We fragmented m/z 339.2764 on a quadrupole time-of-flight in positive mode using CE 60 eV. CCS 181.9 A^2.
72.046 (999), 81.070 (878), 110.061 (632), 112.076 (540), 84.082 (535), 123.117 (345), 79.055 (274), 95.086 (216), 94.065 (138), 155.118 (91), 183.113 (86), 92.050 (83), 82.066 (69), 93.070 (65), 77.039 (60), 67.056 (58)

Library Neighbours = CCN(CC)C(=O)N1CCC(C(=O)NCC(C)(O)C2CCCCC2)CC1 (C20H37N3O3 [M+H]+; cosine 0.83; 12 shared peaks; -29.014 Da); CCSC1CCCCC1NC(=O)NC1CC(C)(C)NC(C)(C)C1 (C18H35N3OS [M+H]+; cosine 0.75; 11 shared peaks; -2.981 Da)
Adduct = [M+H]+
Candidate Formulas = C15H35FN4O3 (-0.6 ppm), C18H34N4O2 (+2.8 ppm), C11H31FN10O (+7.4 ppm); 7 CHNOPSFCl formulas within 10 ppm
Formula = C18H34N4O2
Smiles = CN(C)C(=O)N1CCC(C(=O)NC2CC(C)(C)NC(C)(C)C2)CC1
Name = N1,N1-dimethyl-N4-(2,2,6,6-tetramethylpiperidin-4-yl)piperidine-1,4-dicarboxamide
